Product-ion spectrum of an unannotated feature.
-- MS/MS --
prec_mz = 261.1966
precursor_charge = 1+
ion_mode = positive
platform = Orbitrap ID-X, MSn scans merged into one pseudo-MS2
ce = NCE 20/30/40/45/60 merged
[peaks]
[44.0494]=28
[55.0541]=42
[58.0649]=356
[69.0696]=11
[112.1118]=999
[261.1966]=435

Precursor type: [M+H]+
Top-ranked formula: C16H24N2O
Annotation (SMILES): Cc1cccc(C)c1NC(=O)CN1CCCCCC1
What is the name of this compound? Pincainide
